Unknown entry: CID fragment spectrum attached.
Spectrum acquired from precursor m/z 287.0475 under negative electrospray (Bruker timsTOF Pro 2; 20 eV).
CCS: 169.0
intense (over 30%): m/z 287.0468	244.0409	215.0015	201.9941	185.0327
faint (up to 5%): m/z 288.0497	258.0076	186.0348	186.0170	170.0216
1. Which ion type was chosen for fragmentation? [M-H]-
2. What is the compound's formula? C12H11F3N2OS
3. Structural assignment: CCC(Sc1ccc(C#N)c(C(F)(F)F)c1)C(N)=O
